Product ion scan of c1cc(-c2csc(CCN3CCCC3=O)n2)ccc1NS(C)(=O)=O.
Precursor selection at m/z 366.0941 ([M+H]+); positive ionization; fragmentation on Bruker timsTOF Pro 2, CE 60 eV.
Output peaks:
30-100%: 202.0566, 201.0487 [C11H9N2S+], 175.0460 [C10H9NS+]
5-30%: 169.0772, 148.0224 [C8H6NS+], 117.0582, 174.0375 [C10H8NS+], 157.0771
